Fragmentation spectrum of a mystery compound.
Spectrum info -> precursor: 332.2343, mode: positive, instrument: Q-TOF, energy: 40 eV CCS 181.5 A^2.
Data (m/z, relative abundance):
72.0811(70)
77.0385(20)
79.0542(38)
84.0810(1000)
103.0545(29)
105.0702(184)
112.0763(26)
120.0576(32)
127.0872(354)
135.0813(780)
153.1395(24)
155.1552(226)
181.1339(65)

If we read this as [M+H]+, the neutral should be 332.2343 - 1.0073 = 331.2270 Da.
Accurate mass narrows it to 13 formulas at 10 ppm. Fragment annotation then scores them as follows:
C16H30FN3O3 -0.3 ppm, 64%
C19H29N3O2 +3.2 ppm, 100%
C14H30ClN7 +5.7 ppm, 78%
C12H26FN9O +7.8 ppm, 99%
Most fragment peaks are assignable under C19H29N3O2, so it is kept (+3.2 ppm, RDBE 7).
Fragment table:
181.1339 C10H17N2O+, loss of C9H13NO
155.1552 C9H19N2+, loss of C10H11NO2
135.0813 C9H11O+, loss of C10H19N3O
127.0872 C6H11N2O+, loss of C13H19NO
120.0576 C6H6N3+, loss of C13H24O2
105.0702 C8H9+, loss of C11H21N3O2
84.0810 C5H10N+, loss of C14H20N2O2
79.0542 C6H7+, loss of C13H23N3O2
72.0811 C4H10N+, loss of C15H20N2O2
Possible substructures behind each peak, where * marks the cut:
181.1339 *C(=O)N1CCCC1CN1CCCC1
155.1552 *N1CCCC1CN1CCCC1
135.0813 *C(C)c1ccccc1OC
127.0872 *CC1CCCN1C(=O)N*
Hence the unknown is COc1ccccc1C(C)NC(=O)N1CCCC1CN1CCCC1, corresponding to C19H29N3O2.
